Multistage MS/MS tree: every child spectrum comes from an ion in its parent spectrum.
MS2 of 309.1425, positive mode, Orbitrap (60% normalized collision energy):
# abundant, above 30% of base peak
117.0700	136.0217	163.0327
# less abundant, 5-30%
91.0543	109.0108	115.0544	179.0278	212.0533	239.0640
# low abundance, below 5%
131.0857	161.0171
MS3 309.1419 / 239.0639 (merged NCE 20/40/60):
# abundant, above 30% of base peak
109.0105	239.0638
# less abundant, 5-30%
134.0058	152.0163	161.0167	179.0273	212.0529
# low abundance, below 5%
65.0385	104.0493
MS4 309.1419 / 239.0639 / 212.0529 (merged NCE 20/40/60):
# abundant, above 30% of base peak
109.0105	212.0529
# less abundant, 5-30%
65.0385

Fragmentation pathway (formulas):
C19H21N2S+, minus C5H10 gives C14H11N2S+, minus CHN gives C13H10NS+
1. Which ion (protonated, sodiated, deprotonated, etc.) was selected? [M+H]+
2. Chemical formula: C19H20N2S
3. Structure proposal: CC(C)C1CN2C(=NC1c1ccccc1)Sc1ccccc12
